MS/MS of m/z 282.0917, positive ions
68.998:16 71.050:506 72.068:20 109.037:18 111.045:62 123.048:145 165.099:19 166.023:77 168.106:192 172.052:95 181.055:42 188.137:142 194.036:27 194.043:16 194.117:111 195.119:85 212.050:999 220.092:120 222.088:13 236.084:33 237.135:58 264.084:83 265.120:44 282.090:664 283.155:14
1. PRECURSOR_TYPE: [M+H-NH3]+
2. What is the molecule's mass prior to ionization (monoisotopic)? 298.1100
3. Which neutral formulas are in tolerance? C12H15F5N2O (+1.7 ppm), C12H24ClO4P (+3.0 ppm), C12H18N4O3S (+3.4 ppm), C18H19O2P (-4.3 ppm), C13H19N2O4P (+9.2 ppm); 38 CHNOPSFCl formulas within 10 ppm
4. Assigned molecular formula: C12H18N4O3S
5. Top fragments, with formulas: 220.092 C11H14N3S+, 212.050 C8H10N3O2S+, 71.050 C4H7O+
6. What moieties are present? amide; thioether; pyrazole
7. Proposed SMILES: CSc1nn(C)c(NC(=O)CC2CCCO2)c1C(N)=O
8. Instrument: Bruker timsTOF Pro 2
9. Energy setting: 20 eV
10. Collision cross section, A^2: 166.8
